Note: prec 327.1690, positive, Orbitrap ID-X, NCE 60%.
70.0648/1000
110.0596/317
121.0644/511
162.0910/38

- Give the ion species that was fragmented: [M+H]+
- State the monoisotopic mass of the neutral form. 326.1630
- Which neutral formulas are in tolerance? C14H31ClN2S2 (0.0 ppm), C16H26ClF3O (-2.2 ppm), C19H22N2O3 (-4.0 ppm), C7H19F5N8O (+4.7 ppm); 22 CHNOPSFCl formulas within 5 ppm
- Formula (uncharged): C19H22N2O3
- State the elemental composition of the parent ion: C19H23N2O3+
- Putative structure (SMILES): COc1ccc(CC(=O)N2CCC(Oc3ccc(C)cn3)C2)cc1
